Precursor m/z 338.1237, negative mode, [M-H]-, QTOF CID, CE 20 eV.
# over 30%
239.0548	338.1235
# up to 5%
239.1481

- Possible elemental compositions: C15H16F3N5O (+0.8 ppm), C17H22FNO3S (+1.6 ppm), C20H21NO2S (+4.9 ppm), C13H22FNO8 (-5.8 ppm); 51 CHNOPSFCl formulas within 10 ppm
- Empirical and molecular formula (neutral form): C15H16F3N5O
- Precursor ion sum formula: C15H15F3N5O-
- Top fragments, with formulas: 239.0548 C10H6F3N4-
- Can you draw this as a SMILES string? CN(C)C(=O)CCNc1cc(C(F)(F)F)nc(-c2cccnc2)n1
